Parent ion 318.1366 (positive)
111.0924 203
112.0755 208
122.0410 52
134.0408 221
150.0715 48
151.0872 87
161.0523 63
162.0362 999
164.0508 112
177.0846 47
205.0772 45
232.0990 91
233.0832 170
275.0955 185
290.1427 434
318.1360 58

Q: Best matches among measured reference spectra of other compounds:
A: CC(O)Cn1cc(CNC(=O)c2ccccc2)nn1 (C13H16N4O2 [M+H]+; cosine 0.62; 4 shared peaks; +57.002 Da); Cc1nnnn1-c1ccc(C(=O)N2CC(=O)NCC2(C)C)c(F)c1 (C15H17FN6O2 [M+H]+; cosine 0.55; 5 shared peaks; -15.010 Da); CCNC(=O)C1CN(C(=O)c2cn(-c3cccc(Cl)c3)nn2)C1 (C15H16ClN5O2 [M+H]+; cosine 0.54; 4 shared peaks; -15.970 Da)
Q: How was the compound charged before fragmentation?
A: [M+H]+
Q: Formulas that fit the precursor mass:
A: C14H23NO5S (-1.2 ppm), C15H16FN5O2 (+1.6 ppm), C16H25Cl2NO (-6.3 ppm), C12H22F3NO3S (+6.5 ppm); 43 CHNOPSFCl formulas within 10 ppm
Q: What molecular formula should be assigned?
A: C15H16FN5O2
Q: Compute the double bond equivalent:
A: 10
Q: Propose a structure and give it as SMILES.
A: CC1(C)C(=O)NCCN1C(=O)c1cn(-c2ccc(F)cc2)nn1
Q: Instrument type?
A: Bruker timsTOF Pro 2
Q: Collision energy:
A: stepped 20/40/60 eV
Q: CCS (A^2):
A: 279.1
